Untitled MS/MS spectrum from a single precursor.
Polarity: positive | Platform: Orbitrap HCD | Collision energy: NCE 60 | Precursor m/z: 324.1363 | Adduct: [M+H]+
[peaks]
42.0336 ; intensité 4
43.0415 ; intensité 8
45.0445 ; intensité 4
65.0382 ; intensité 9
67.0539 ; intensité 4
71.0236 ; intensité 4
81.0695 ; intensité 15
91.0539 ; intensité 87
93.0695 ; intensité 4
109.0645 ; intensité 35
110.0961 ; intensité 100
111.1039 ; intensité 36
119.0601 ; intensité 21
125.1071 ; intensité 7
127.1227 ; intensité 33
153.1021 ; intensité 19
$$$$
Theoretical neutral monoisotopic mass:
323.1304
Looking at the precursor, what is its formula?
C15H22N3O3S+
Which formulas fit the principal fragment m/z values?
111.1039 C7H13N+, 110.0961 C7H12N+, 91.0539 C7H7+
Molecular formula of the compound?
C15H21N3O3S
Calc. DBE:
7
Predicted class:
Benzene and substituted derivatives / Benzenesulfonamides
Which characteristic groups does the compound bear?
sulfonamide; urea; benzene ring; pyrrolidine
Any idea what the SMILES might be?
Cc1ccc(S(=O)(=O)NC(=O)NN2CC3CCCC3C2)cc1
Name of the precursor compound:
gliclazide
